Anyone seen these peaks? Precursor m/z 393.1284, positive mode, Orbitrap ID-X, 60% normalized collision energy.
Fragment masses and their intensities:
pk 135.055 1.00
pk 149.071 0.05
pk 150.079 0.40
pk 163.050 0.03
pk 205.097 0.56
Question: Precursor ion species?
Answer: [M+H]+
Question: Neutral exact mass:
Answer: 392.1206
Question: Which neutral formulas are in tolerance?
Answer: C19H21FN2O4S (+1.3 ppm), C14H19ClF6N4 (+2.2 ppm), C14H31Cl2N2O2PS (-2.5 ppm), C30H16O (+2.6 ppm), C20H22F2N2S2 (+4.8 ppm); 78 CHNOPSFCl formulas within 5 ppm
Question: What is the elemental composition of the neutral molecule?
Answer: C19H21FN2O4S
Question: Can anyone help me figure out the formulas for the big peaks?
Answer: 205.097 C11H13N2O2+, 150.079 C8H10N2O+, 135.055 C7H7N2O+
Question: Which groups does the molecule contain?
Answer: lactam, aniline nitrogen, sulfonamide, benzene ring, aryl fluoride
Question: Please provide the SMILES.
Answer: Cc1cc(F)ccc1S(=O)(=O)Nc1ccc2c(c1)N(C)C(=O)C(C)(C)CO2
